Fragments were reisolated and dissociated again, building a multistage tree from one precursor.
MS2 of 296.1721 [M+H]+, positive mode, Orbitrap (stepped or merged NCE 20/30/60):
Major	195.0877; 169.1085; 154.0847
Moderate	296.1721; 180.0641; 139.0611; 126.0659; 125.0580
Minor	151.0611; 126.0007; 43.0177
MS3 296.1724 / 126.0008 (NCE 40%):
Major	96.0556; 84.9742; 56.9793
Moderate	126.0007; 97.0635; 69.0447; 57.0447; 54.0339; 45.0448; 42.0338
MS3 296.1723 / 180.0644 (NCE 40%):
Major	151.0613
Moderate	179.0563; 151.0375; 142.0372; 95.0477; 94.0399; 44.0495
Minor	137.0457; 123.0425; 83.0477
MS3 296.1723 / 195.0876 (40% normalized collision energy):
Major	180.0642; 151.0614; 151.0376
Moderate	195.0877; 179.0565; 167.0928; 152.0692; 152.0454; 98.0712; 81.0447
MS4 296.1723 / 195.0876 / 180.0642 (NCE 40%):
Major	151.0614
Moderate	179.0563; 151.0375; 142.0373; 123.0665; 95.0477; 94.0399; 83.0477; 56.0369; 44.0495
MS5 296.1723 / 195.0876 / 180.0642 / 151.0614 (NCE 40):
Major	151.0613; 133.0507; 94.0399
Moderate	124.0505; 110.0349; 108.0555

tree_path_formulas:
C13H22N5O3+, minus C6H14NO gives C7H8N4O2+
C13H22N5O3+, minus C5H11NO gives C8H11N4O2+, minus CH3 gives C7H8N4O2+, minus CHO gives C6H7N4O+
Molecular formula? C13H21N5O3
Which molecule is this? 1-[4-(dimethylamino)-6-methoxypyrimidin-5-yl]-3-(3-methyloxolan-3-yl)urea
Candidate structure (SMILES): n1cnc(OC)c(NC(=O)NC2(C)CCOC2)c1N(C)C
